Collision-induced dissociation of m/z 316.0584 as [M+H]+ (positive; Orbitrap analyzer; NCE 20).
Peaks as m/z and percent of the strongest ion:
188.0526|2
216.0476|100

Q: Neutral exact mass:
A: 315.0500
Q: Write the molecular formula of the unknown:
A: C15H13N3OS2
Q: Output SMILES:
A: Cc1cc(SCC(=O)Nc2nccs2)nc2ccccc12
Q: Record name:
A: 2-[(4-methyl-2-quinolinyl)sulfanyl]-N-(1,3-thiazol-2-yl)acetamide
